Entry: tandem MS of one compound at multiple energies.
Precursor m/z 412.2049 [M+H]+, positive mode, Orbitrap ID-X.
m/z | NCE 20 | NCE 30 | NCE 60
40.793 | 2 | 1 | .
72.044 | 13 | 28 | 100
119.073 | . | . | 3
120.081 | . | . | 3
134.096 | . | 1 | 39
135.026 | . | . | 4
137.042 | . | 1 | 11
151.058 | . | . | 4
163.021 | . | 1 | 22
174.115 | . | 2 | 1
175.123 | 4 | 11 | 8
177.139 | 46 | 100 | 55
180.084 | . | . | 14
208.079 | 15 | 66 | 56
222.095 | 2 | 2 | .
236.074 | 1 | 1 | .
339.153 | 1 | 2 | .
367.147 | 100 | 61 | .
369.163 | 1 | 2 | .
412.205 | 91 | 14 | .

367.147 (C21H23N2O2S+) dominates at low energy and 72.044 (C3H6NO+) at high energy.
{"fragments": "367.147 C21H23N2O2S+; 208.079 C11H14NOS+; 180.084 C10H14NS+; 177.139 C11H17N2+; 175.123 C11H15N2+; 163.021 C9H7OS+; 137.042 C8H9S+; 134.096 C9H12N+", "formula": "C23H29N3O2S", "smiles": "Cc1cccc(N2CCN(C(=O)C3CCc4sc(C(=O)N(C)C)cc4C3)CC2)c1", "name": "N,N-DIMETHYL-5-[4-(3-METHYLPHENYL)PIPERAZINE-1-CARBONYL]-4,5,6,7-TETRAHYDRO-1-BENZOTHIOPHENE-2-CARBOXAMIDE"}
